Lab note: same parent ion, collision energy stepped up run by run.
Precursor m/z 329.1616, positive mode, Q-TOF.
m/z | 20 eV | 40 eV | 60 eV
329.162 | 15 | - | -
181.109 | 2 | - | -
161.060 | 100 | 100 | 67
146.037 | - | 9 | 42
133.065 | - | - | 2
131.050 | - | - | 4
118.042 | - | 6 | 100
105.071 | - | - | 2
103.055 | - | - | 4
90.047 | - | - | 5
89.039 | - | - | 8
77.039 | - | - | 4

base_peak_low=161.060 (C10H9O2+); base_peak_high=118.042 (C6H4N3+)
What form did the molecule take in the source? [M+H]+. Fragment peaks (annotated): 161.060 C10H9O2+, 118.042 C6H4N3+. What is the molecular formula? C17H20N4O3. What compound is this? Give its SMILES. COc1ccc2oc(CN3CCOC(c4nncn4C)C3)cc2c1.
